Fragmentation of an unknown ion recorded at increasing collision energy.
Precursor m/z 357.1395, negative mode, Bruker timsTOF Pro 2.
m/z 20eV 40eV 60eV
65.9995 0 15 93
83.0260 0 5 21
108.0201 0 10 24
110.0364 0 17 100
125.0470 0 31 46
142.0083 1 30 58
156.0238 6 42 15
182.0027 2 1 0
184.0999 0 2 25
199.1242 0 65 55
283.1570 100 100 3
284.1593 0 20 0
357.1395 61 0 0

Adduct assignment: [M-H]-
Major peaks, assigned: 156.0238 C5H6N3OS-; 142.0083 C4H4N3OS-; 110.0364 C4H4N3O-; 108.0201 C4H2N3O-
Which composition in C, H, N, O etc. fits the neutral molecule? C18H22N4O2S
Can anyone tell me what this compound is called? 2-[(4-amino-6-oxo-1,6-dihydropyrimidin-2-yl)sulfanyl]-N-[1-(5,6,7,8-tetrahydronaphthalen-2-yl)ethyl]acetamide
2D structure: CC(NC(=O)CSc1nc(N)cc(=O)[nH]1)c1ccc2c(c1)CCCC2
